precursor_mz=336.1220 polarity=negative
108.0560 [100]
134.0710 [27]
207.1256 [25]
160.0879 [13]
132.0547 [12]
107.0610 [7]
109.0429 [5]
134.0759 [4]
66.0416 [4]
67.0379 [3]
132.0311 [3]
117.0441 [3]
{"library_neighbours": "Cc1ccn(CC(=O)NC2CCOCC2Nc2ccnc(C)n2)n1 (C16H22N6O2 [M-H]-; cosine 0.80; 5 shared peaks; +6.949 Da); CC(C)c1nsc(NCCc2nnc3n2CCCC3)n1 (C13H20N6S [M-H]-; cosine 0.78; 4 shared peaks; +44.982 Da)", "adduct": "[M+Cl]-", "neutral_mass": "301.1539", "candidate_formulas": "C13H18F3N5 (+3.9 ppm), C15H19N5O2 (-4.2 ppm), C10H22F3N5S (-7.3 ppm), C10H19N7O4 (+9.1 ppm), C13H24N3O3P (-9.7 ppm); 23 CHNOPSFCl formulas within 10 ppm", "formula": "C15H19N5O2", "groups": "amide; pyrimidine", "smiles": "C1(NC(=O)c2ccc[nH]2)CCOCC1Nc1ccnc(C)n1", "instrument": "Bruker timsTOF Pro 2", "collision_energy": "60 eV", "ccs": "179.7"}
